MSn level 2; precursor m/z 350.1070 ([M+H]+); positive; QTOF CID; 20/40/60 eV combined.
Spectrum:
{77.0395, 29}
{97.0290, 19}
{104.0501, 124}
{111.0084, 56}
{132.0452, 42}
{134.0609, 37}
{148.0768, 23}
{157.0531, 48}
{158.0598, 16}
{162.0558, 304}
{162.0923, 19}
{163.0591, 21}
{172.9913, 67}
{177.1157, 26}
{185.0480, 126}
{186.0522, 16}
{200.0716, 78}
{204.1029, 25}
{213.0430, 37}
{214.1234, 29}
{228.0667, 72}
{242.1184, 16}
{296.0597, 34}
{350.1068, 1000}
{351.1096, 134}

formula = C17H19NO5S
rdbe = 9
smiles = COc1cccc2c1CCCCN2C(=O)c1ccc(S(C)(=O)=O)o1
